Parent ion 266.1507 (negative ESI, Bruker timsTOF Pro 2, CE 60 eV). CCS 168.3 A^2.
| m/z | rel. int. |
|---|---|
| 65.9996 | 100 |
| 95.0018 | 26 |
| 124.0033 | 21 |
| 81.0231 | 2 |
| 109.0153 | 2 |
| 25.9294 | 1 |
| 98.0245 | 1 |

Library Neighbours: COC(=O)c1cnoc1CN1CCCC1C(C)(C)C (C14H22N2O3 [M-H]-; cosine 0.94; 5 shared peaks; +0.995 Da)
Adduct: [M-H]-
Formula: C13H21N3O3
Fragments: 124.0033 C5H2NO3-; 95.0018 C4HNO2-; 65.9996 C3NO-
Smiles: COC(=O)c1cnoc1CN1CCN(C)CC1(C)C
Name: methyl 5-[(2,2,4-trimethylpiperazin-1-yl)methyl]-1,2-oxazole-4-carboxylate
